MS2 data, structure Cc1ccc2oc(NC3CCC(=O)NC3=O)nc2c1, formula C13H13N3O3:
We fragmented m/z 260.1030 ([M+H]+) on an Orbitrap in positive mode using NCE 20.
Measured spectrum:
149.071 ... 45% / 187.087 ... 7% / 215.082 ... 52% / 232.108 ... 7% / 233.093 ... 3% / 260.103 ... 100%
